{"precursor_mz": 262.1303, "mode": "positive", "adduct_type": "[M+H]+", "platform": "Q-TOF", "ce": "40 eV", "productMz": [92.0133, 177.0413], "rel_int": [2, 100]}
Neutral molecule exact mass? 261.1226. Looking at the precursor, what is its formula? C12H16N5O2+. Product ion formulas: 177.0413 C7H5N4O2+. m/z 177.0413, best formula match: C7H5N4O2+. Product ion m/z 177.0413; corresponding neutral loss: C5H11N. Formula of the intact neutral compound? C12H15N5O2. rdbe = 8. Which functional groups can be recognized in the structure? amide, pyrazole, pyrimidine. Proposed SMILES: Cn1cnc2c(C(=O)NC3CC3(C)C)n[nH]c2c1=O.
